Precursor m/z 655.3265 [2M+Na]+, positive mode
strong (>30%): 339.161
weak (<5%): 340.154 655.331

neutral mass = 316.1699
formula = C17H21FN4O
rdbe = 9
instrument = Bruker timsTOF Pro 2
collision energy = 20 eV
ccs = 262.1
